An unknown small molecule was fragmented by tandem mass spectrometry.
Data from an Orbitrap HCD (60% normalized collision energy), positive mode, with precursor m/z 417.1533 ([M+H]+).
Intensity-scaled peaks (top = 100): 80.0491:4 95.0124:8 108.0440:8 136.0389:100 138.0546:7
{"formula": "C21H19F3N4O2", "rdbe": "13", "smiles": "COc1ccc(C(=O)N2CCCn3nc(-c4ccc(C(F)(F)F)cc4)cc3C2)cn1", "name": "2-METHOXY-5-{2-[4-(TRIFLUOROMETHYL)PHENYL]-4H,5H,6H,7H,8H-PYRAZOLO[1,5-A][1,4]DIAZEPINE-5-CARBONYL}PYRIDINE"}
